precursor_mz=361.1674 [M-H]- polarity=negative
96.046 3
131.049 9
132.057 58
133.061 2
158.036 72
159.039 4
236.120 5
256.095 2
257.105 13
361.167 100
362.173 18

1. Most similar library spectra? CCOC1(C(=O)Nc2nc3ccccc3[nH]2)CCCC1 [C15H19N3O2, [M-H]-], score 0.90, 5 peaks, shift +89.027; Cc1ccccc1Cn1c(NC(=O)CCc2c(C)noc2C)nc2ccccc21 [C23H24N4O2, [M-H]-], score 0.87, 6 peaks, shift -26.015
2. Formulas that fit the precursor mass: C14H22N10S (-0.8 ppm), C21H22N4O2 (+1.1 ppm), C20H27ClN2O2 (-3.9 ppm), C14H27N4O5P (+7.6 ppm), C19H32Cl2O2 (-9.0 ppm); 66 CHNOPSFCl formulas within 10 ppm
3. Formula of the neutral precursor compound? C21H22N4O2
4. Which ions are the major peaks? 257.105 C13H13N4O2-; 236.120 C15H14N3-; 158.036 C8H4N3O-; 132.057 C7H6N3-; 96.046 C5H6NO-
5. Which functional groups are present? amide; lactam; benzene ring; imidazole
6. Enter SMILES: CC(c1ccccc1)n1c(NC(=O)C2CCCC(=O)N2)nc2ccccc21
7. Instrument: Bruker timsTOF Pro 2
8. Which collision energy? 20/40/60 eV combined
9. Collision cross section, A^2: 193.0
